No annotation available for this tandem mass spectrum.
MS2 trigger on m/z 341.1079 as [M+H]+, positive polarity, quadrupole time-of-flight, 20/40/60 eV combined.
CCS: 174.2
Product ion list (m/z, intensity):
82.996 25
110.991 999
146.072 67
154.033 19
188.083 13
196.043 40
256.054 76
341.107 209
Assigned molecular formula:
C17H16N4O2S
Functional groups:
amide, benzene ring, morpholine, thiophene
Top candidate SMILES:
O=C(c1cccs1)N1CCOCC1c1ncnn1-c1ccccc1
